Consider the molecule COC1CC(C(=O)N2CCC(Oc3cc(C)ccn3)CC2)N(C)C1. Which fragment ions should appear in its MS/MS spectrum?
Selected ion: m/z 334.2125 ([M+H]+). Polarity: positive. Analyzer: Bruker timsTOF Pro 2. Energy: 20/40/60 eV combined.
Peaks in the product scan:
HIGH, over 30%	82.066; 114.092; 334.213
MID, 5 to 30%	225.161
Ion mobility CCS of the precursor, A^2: 186.7
